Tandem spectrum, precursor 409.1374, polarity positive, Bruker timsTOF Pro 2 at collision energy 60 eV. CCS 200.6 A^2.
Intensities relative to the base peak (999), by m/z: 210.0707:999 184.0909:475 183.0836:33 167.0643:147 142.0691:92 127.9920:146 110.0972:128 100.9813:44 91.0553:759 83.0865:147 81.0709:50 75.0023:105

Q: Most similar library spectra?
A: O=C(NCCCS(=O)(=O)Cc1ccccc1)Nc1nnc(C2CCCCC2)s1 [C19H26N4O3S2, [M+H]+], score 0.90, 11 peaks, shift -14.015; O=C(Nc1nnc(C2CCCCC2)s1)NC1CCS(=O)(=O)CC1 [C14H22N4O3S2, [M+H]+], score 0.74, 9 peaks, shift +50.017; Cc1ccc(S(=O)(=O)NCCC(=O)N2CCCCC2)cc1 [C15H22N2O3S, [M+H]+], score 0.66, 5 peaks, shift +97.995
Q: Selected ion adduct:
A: [M+H]+
Q: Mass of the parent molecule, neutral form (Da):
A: 408.1290
Q: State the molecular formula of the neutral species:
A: C18H24N4O3S2
Q: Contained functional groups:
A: sulfone; urea; benzene ring
Q: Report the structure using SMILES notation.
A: s1c(NC(=O)NCCS(=O)(=O)Cc2ccccc2)nnc1C1CCCCC1
